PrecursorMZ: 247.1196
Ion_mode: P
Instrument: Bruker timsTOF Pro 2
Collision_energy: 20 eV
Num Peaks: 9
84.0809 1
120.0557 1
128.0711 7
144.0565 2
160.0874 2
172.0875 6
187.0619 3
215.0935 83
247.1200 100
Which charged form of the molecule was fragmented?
[M+H]+
Write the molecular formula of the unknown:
C12H14N4O2
Give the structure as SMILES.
COC(=O)N1CCC(Nc2ccc(C#N)cn2)C1
